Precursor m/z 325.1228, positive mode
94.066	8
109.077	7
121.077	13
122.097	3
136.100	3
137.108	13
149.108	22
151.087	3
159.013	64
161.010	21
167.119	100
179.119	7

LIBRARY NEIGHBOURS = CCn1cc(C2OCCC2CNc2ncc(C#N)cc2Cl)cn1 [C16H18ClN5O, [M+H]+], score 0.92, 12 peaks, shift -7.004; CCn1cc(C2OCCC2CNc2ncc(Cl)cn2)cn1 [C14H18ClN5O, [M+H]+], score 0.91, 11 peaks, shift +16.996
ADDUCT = [M+H]+
NEUTRAL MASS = 324.1153
FORMULA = C15H18ClFN4O
FRAGMENTS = 179.119 C10H15N2O+; 167.119 C9H15N2O+; 159.013 C6H5ClFN2+
SMILES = CCn1cc(C2OCCC2CNc2ncc(Cl)cc2F)cn1
INSTRUMENT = Bruker timsTOF Pro 2
COLLISION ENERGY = 40 eV
CCS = 172.2
